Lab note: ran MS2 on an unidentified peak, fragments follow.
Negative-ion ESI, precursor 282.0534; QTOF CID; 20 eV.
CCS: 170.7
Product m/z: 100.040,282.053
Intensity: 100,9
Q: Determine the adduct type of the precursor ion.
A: [M-H]-
Q: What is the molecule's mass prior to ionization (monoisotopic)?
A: 283.0611
Q: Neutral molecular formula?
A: C13H14ClNO4
Q: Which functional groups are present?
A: carboxylic acid; amide; methoxy; benzene ring; aryl chloride
Q: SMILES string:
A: COc1ccc(CC(=O)NC2(C(=O)O)CC2)c(Cl)c1
